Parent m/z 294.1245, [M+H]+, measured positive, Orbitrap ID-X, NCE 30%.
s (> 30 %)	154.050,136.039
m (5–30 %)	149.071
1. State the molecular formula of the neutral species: C17H15N3O2
2. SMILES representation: CN(C(=O)c1cccn(C)c1=O)c1ccc2ccccc2n1
